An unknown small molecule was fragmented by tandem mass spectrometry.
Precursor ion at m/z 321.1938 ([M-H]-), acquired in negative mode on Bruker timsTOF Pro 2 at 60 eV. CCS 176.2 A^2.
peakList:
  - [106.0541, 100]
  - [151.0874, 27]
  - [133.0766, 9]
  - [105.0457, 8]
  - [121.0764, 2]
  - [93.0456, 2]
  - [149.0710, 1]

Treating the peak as [M-H]- leaves a neutral of 321.1938 + 1.0073 = 322.2011 Da.
Of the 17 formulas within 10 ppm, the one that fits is C16H26N4O3 (+1.8 ppm, RDBE 6).
The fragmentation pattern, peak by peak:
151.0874 C8H11N2O-, loss of C8H14N2O2
133.0766 C8H9N2-, loss of C8H16N2O3
106.0541 C6H6N2-, loss of C10H19N2O3
105.0457 C6H5N2-, loss of C10H20N2O3
Fragment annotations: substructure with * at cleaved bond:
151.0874 *C1CCCOC1c1cn[nH]c1
Candidate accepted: CC1C(O)CCCN1C(=O)NCC1CCCOC1c1cn[nH]c1, C16H26N4O3.
